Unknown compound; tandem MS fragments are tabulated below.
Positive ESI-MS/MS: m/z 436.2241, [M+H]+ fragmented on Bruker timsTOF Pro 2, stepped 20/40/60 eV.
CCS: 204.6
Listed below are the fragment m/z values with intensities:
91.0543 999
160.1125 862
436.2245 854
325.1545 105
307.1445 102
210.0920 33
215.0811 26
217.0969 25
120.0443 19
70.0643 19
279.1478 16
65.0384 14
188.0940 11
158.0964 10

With [M+H]+ as the ion type, we get M = 436.2241 - 1.0073 = 435.2168.
The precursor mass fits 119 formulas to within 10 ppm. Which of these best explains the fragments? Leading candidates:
C18H29N9O2S +0.8 ppm, 100%
C21H36F2NO2PS -1.0 ppm, 100%
C23H34NO5P -1.5 ppm, 100%
C25H29N3O4 +2.3 ppm, 100%
C23H26FN7O -3.4 ppm, 100%
Candidate C25H29N3O4 preferred (+2.3 ppm, RDBE 13); candidates such as C18H29N9O2S achieve the same coverage only with more heteroatom kinds.
Annotated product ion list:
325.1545 C19H21N2O3+, loss of C6H9NO
307.1445 C19H19N2O2+, loss of C6H11NO2
160.1125 C11H14N+, loss of C14H16N2O4
91.0543 C7H7+, loss of C18H23N3O4; benzyl/tropylium
Identified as C1CC(C(=O)Nc2cccc(C(=O)N3CCCCC3C(=O)O)c2)N(Cc2ccccc2)C1 (molecular formula C25H29N3O4).
